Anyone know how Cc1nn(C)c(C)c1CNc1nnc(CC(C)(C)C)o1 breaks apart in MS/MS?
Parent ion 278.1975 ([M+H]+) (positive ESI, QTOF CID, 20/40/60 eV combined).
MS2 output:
109.076 3
123.092 100
124.087 8
166.100 6
278.198 8
CCS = 175.5
